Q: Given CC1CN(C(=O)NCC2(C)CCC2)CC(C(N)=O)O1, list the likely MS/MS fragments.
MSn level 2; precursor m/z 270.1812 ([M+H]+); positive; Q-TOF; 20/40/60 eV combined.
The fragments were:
70.0652=6
72.0808=22
82.0652=4
83.0855=3
100.0761=96
128.0710=9
143.0821=30
145.0977=100
171.0766=10
188.1030=8
225.1601=12
270.1817=40
CCS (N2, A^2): 163.3
